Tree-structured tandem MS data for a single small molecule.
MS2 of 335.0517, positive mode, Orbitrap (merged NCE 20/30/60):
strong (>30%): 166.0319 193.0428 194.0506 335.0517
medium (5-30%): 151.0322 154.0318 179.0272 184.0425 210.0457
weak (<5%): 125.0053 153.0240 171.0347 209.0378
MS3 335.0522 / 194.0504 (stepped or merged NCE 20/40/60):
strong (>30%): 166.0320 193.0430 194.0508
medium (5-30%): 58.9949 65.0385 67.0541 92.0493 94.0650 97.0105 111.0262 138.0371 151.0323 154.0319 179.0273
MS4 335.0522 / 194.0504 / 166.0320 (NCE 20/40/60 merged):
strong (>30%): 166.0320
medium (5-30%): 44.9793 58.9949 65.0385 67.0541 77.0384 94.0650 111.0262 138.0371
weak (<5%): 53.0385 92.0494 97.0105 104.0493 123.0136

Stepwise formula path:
C15H15N2O3S2+, minus C6H5O2S gives C9H10N2OS+, minus CH2N gives C8H8NOS+
Question: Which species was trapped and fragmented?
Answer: [M+H]+
Question: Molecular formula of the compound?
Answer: C15H14N2O3S2
Question: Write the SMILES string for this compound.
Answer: Cc1sc2nc(CS(=O)(=O)c3ccccc3)[nH]c(=O)c2c1C
